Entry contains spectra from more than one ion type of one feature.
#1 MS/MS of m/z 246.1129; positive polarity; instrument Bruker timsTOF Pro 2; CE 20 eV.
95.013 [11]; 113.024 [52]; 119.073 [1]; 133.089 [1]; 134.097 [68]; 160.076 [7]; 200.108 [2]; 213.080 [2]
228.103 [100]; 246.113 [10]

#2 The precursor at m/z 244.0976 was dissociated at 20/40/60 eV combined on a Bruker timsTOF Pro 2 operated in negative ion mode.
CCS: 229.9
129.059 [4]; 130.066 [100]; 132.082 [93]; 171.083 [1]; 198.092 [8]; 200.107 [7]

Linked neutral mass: 245.1056 from 246.1129 as [M+H]+; 245.1049 from 244.0976 as [M-H]-
FORMULA	C14H15NO3
FRAGMENTS	from the [M+H]+ precursor, 228.103 C14H14NO2+; 160.076 C10H10NO+; 134.097 C9H12N+; 113.024 C5H5O3+; 95.013 C5H3O2+
SMILES	c1c(C)ccc2c1N(C(=O)C1(C(=O)O)CC1)CC2
